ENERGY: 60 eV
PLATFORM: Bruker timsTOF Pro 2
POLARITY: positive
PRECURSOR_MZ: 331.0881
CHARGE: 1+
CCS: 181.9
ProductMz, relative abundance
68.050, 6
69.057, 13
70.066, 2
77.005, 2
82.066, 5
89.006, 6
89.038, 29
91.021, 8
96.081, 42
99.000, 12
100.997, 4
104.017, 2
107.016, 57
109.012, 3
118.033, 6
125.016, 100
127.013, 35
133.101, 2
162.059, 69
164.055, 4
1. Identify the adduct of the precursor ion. [M+H]+
2. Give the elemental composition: C14H19ClN2O3S
3. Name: N-[(4-chlorophenyl)methyl]-2-(1,1-dioxo-1lambda6,4-thiazepan-4-yl)acetamide
4. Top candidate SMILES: O=C(CN1CCCS(=O)(=O)CC1)NCc1ccc(Cl)cc1
